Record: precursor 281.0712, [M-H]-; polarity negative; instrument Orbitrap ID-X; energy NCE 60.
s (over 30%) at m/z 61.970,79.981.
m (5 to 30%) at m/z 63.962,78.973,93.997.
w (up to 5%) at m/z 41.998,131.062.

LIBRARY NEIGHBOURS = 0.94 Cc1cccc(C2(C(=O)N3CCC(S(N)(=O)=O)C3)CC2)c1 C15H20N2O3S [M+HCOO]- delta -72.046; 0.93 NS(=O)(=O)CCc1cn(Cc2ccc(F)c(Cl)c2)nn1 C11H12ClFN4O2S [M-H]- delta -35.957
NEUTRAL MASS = 282.0787
FORMULA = C11H14N4O3S
PRECURSOR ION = C11H13N4O3S-
DIAGNOSTIC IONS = 41.998 = cyanate
SMILES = Cc1c(C(=O)NCCS(N)(=O)=O)ccc2cncn12
